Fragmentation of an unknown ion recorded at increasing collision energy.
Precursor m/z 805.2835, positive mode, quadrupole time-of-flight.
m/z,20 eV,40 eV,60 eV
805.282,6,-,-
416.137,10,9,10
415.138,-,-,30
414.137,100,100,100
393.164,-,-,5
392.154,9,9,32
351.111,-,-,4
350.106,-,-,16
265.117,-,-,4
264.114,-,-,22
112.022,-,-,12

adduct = [2M+Na]+
fragments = 414.137 C21H21N5NaOS+; 350.106 C18H16N5OS+; 112.022 C5H6NS+
formula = C21H21N5OS
smiles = Cc1csc(CNC(=O)c2cc(-c3ccccc3)nc3c2cnn3C(C)C)n1
name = N-[(4-methyl-1,3-thiazol-2-yl)methyl]-6-phenyl-1-(propan-2-yl)-1H-pyrazolo[3,4-b]pyridine-4-carboxamide
